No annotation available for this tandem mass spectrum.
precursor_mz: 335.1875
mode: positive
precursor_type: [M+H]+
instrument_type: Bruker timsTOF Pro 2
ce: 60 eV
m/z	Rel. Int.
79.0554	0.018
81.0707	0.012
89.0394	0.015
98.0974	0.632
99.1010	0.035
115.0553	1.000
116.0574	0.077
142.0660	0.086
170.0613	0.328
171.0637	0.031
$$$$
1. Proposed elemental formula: C20H22N4O
2. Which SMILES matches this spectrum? c1ccccc1-c1ccc(C(=O)N2CCC(Cn3cccn3)CC2)[nH]1
3. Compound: 1-(5-phenyl-1H-pyrrole-2-carbonyl)-4-[(1H-pyrazol-1-yl)methyl]piperidine
